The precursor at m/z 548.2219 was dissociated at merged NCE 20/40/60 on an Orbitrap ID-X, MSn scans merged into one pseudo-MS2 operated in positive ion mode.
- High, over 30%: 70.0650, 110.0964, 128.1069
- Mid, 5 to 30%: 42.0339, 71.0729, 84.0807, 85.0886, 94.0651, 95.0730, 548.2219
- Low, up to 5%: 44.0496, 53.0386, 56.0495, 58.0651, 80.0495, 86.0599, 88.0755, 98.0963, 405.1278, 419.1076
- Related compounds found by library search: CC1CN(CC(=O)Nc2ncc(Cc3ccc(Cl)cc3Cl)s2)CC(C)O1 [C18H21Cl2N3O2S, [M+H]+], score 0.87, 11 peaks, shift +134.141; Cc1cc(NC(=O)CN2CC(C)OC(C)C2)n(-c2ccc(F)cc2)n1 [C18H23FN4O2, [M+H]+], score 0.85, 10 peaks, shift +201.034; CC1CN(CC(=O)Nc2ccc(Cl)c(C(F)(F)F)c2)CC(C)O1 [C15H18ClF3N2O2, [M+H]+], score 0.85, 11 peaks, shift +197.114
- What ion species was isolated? [M+H]+
- What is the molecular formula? C30H33N3O5S
- Ion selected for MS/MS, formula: C30H34N3O5S+
- Can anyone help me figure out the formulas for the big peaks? 128.1069 C7H14NO+; 110.0964 C7H12N+; 70.0650 C4H8N+
- Anyone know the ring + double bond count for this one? 16
- Predicted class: 1-benzothiopyrans
- SMILES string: CC1CN(CC(=O)Nc2ccc3c(c2)Cc2cccc(-c4cc(=O)cc(N5CCOCC5)o4)c2S3)CC(C)O1
